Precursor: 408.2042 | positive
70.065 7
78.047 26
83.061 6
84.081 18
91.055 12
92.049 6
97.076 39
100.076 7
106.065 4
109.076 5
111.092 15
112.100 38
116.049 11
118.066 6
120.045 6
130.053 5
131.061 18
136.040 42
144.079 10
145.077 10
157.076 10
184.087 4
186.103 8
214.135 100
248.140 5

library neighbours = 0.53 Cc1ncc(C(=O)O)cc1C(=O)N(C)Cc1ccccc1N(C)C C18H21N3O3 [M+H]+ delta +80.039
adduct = [M+H]+
formula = C22H25N5O3
fragments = 214.135 C13H16N3+, 136.040 C7H6NO2+, 97.076 C5H9N2+
diagnostic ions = 91.055 = benzyl/tropylium
groups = tertiary amine; nitro; benzene ring; piperazine
smiles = Cc1ccc(-c2noc(C(C)N3CCN(Cc4ccccc4[N+](=O)[O-])CC3)n2)cc1
instrument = Bruker timsTOF Pro 2
collision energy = 60 eV
ccs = 203.7
